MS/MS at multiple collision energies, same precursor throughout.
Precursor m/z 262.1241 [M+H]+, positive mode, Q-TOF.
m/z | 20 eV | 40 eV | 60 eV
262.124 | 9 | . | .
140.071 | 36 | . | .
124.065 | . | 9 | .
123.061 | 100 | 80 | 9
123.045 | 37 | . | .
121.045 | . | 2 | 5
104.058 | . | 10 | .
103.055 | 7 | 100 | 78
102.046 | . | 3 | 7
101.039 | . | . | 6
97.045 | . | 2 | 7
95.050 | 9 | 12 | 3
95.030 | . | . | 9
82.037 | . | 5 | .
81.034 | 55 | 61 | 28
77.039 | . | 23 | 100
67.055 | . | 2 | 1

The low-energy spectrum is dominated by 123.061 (C8H8F+), the high-energy spectrum by 77.039 (C6H5+).
Fragments	140.071 C7H10NO2+; 123.061 C8H8F+; 123.045 C7H7O2+; 103.055 C8H7+; 95.050 C6H7O+; 81.034 C5H5O+; 77.039 C6H5+
Formula	C15H16FNO2
Smiles	CC(NC(=O)CCc1ccco1)c1cccc(F)c1
Name	N-[1-(3-fluorophenyl)ethyl]-3-(furan-2-yl)propanamide
